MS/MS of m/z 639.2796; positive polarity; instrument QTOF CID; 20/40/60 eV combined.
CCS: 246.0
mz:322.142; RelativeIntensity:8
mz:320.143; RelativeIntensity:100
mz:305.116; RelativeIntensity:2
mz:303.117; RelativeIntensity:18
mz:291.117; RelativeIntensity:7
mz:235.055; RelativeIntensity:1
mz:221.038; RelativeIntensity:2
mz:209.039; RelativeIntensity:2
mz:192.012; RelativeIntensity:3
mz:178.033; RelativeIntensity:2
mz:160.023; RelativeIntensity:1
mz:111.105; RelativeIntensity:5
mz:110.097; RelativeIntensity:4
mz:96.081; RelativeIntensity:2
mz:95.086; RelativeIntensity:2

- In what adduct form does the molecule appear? [2M+H]+
- What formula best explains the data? C16H21N3O2S
- Peak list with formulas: 320.143 C16H22N3O2S+, 111.105 C7H13N+, 110.097 C7H12N+
- Assigned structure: CC1CCCN(S(=O)(=O)c2cccc3cccnc23)C1CN
